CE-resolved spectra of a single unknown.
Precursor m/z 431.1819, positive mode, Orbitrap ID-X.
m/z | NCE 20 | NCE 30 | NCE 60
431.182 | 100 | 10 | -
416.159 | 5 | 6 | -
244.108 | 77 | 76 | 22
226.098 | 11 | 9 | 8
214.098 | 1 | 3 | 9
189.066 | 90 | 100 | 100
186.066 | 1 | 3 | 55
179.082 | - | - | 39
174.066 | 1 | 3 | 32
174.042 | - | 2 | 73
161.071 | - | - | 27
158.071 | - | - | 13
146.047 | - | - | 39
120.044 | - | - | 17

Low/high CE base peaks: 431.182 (C23H23N6O3+) / 189.066 (C10H9N2O2+).
Adduct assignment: [M+H]+
Exercise: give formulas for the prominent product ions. 244.108 C13H14N3O2+, 226.098 C13H12N3O+, 189.066 C10H9N2O2+, 186.066 C10H8N3O+, 174.066 C9H8N3O+, 174.042 C9H6N2O2+, 161.071 C9H9N2O+, 158.071 C9H8N3+
Top-ranked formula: C23H22N6O3
Structure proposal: O=C(c1ccc2c(OC)n(C)nc2c1)N1CC(Cn2nc(-c3cccnc3)ccc2=O)C1
